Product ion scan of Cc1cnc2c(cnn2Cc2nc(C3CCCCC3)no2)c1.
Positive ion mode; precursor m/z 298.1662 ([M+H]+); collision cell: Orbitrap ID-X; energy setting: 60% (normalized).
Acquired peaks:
TALL (30-100%) at m/z 146.0709 [C8H8N3+].
MEDIUM (5-30%) at m/z 55.0540 [C4H7+] 91.0538 92.0491 110.0597 117.0569 118.0647 119.0600 [C7H7N2+].
